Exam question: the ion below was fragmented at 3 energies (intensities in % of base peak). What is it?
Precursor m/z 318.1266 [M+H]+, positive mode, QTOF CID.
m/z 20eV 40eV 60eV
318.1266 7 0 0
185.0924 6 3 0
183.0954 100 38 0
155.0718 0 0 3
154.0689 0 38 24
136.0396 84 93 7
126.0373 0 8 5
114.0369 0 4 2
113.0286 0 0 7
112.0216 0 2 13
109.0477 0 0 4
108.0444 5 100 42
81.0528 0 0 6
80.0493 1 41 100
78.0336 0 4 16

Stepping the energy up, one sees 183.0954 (C9H15N2S+) lose its lead to 80.0493 (C5H6N+).
{"fragments": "183.0954 C9H15N2S+; 154.0689 C8H12NS+; 136.0396 C7H6NO2+; 112.0216 C5H6NS+; 108.0444 C6H6NO+; 80.0493 C5H6N+; 78.0336 C5H4N+", "formula": "C16H19N3O2S", "name": "1-{2-[3-(4-methyl-1,3-thiazol-2-yl)piperidin-1-yl]-2-oxoethyl}-1,2-dihydropyridin-2-one", "smiles": "Cc1csc(C2CCCN(C(=O)Cn3ccccc3=O)C2)n1"}
